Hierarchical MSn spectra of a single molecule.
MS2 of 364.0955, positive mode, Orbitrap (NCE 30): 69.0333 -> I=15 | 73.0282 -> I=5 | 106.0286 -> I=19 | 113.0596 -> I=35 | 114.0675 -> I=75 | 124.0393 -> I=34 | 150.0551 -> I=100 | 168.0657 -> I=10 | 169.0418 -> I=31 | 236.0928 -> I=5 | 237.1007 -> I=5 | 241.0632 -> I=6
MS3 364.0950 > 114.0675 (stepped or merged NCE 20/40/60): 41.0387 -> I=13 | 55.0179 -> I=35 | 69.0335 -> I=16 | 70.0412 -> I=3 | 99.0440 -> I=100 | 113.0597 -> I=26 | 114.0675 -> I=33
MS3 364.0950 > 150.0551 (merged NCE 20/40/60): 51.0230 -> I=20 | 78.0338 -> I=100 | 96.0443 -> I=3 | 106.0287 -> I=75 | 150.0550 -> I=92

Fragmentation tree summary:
C18H19ClNO5+ -(C12H9ClNO3)-> C6H10O2+
C18H19ClNO5+ -(C10H11ClO3)-> C8H8NO2+
Question: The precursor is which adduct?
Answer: [M+H]+
Question: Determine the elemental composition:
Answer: C18H18ClNO5
Question: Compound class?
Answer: Phenoxyacetic acid derivatives
Question: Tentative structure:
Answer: CC(C)(Oc1ccc(Cl)cc1)C(=O)OCCOC(=O)c1cccnc1
Question: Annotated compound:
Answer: Etofibrate
